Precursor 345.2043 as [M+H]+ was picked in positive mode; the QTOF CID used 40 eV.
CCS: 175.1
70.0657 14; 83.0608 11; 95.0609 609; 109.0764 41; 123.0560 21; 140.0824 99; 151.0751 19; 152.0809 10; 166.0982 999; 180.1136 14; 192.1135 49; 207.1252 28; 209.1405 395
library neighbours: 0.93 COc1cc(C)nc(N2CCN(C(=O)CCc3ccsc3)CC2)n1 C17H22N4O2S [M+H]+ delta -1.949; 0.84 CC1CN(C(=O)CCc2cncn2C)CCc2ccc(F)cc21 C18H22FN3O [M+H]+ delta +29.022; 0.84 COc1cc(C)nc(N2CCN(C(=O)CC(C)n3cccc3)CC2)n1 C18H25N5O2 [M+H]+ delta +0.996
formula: C17H24N6O2
smiles: COc1cc(C)nc(N2CCN(C(=O)CCc3cnn(C)c3)CC2)n1
